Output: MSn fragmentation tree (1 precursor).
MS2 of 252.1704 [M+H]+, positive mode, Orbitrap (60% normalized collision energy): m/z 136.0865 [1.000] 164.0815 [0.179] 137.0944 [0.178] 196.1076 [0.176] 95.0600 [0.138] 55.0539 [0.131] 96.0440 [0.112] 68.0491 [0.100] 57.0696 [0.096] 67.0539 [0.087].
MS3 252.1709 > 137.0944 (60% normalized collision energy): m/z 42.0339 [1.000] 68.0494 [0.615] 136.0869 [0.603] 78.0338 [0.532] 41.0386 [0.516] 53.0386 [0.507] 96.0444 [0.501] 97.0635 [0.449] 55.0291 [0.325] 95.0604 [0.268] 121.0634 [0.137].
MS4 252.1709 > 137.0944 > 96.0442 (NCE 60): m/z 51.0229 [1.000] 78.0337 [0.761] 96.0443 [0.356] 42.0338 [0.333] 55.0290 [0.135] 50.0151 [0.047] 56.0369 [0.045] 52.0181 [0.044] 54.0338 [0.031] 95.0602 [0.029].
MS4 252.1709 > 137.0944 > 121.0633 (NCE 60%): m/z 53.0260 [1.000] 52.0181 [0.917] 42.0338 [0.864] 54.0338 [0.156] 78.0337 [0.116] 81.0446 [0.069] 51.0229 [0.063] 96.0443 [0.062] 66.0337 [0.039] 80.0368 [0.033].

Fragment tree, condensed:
C13H22N3O2+ -(C6H11O2)-> C7H11N3+ -(CH4)-> C6H7N3+
formula	C13H21N3O2
smiles	COC(=O)C1CCc2nnc(CC(C)(C)C)n2C1
